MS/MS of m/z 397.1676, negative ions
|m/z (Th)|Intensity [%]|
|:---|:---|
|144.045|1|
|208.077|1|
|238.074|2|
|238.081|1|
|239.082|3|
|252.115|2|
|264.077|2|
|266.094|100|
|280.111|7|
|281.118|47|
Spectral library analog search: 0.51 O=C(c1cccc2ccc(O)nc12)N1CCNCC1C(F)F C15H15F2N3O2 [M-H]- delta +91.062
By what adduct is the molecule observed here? [M-H]-
Anyone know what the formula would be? C24H22N4O2
Annotated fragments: 281.118 C16H15N3O2-, 280.111 C16H14N3O2-, 266.094 C15H12N3O2-
How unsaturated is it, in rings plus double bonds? 16
Identify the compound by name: 3-{[3-(2-{6-methyl-4-oxo-3H,4H,5H,6H,7H,8H-pyrido[4,3-d]pyrimidin-2-yl}ethenyl)phenoxy]methyl}benzonitrile
In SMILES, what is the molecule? CN1CCc2nc(C=Cc3cccc(OCc4cccc(C#N)c4)c3)[nH]c(=O)c2C1
Which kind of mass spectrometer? Bruker timsTOF Pro 2
Which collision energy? 40 eV
Collision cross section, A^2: 216.8
